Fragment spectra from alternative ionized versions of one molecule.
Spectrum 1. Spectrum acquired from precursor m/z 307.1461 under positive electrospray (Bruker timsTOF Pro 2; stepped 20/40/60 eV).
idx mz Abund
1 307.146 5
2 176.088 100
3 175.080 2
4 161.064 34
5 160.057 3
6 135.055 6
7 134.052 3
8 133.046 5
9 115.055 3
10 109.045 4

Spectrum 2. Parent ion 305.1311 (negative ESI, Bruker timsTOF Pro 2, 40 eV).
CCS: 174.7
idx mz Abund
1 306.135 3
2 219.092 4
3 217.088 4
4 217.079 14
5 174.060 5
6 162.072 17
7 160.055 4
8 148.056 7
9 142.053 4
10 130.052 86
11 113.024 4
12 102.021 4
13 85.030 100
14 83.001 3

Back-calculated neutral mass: 306.1388 from 307.1461 as [M+H]+; 306.1384 from 305.1311 as [M-H]-.
Question: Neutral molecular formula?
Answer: C16H19FN2O3
Question: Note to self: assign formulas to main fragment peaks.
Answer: from the [M+H]+ precursor, 176.088 C11H11FN+; 161.064 C10H8FN+; 133.046 C9H6F+; 115.055 C9H7+; 109.045 C7H6F+
Question: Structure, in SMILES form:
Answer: Cn1cc(CCNC(=O)C2(O)CCOC2)c2ccc(F)cc21
